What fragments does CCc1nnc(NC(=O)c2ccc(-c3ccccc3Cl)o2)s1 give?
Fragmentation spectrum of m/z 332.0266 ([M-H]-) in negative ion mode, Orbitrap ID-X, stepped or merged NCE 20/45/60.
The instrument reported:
245.0121 100
332.0258 78
177.0106 9
41.0028 7
202.0060 4
202.9898 3
